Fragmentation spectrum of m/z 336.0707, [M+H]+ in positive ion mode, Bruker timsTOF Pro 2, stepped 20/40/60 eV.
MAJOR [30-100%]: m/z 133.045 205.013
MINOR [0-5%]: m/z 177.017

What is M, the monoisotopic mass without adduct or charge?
335.0628
Formulas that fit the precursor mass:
C9H20ClFN3O3PS (-0.4 ppm), C16H14FNO4S (+2.0 ppm), C11H18ClN5OS2 (-2.1 ppm), C11H21Cl2FNO3P (+4.2 ppm), C9H15F2NO10 (-8.9 ppm); 88 CHNOPSFCl formulas within 10 ppm
Top-ranked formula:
C16H14FNO4S
Groups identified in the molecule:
carboxylic acid, amide, benzene ring, morpholine, thiophene, aryl fluoride
Putative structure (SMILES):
O=C(O)C1COCCN1C(=O)c1ccc(-c2ccc(F)cc2)s1
